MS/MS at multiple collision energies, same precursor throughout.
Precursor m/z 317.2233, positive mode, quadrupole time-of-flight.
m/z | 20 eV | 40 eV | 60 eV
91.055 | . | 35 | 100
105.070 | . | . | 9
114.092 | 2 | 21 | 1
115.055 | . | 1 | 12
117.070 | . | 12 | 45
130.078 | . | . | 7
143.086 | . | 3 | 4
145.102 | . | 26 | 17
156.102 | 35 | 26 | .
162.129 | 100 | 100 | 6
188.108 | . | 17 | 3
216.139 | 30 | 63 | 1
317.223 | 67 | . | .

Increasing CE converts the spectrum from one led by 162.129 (C11H16N+) to one led by 91.055 (C7H7+).
{"adduct": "[M+H]+", "fragments": "216.139 C14H18NO+, 188.108 C12H14NO+, 162.129 C11H16N+, 156.102 C8H14NO2+, 145.102 C11H13+, 117.070 C9H9+, 115.055 C9H7+, 114.092 C6H12NO+", "formula": "C19H28N2O2", "smiles": "CC(C)(C)C(=O)NCCC(=O)N1CCCC1Cc1ccccc1"}
